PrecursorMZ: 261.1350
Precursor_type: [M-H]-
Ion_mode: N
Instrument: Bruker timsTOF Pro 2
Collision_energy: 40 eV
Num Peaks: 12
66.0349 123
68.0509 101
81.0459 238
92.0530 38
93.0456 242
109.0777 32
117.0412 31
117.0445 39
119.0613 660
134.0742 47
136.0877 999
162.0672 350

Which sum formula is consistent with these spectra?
C13H18N4O2
What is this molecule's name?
3-[(1R,5S,6R)-3-oxabicyclo[3.1.0]hexan-6-yl]-1-(4,5,6,7-tetrahydro-1H-1,3-benzodiazol-5-yl)urea
2D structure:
O=C(NC1CCc2[nH]cnc2C1)NC1C2COCC21
